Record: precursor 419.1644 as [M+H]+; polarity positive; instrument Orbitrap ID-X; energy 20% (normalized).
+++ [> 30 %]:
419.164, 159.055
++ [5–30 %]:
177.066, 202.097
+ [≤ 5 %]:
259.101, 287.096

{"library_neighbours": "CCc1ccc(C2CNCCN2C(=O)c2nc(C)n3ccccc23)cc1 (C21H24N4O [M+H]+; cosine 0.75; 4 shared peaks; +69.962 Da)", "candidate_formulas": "C22H22N6OS (-1.1 ppm), C17H33F2O3PS2 (-1.3 ppm), C22H28ClN2O2P (-1.4 ppm), C16H32FO7PS (-4.6 ppm); 85 CHNOPSFCl formulas within 5 ppm", "formula": "C22H22N6OS", "precursor_ion": "C22H23N6OS+", "fragments": "202.097 C11H12N3O+; 159.055 C9H7N2O+", "groups": "amide; benzene ring; pyridine; piperazine; pyrazole; thiazole", "name": "1-METHYL-3-{4-[5-(4-METHYL-1,3-THIAZOL-2-YL)PYRIDIN-2-YL]PIPERAZINE-1-CARBONYL}-1H-INDAZOLE", "smiles": "c1(-c2nc(C)cs2)ccc(N2CCN(C(=O)c3nn(C)c4ccccc34)CC2)nc1"}
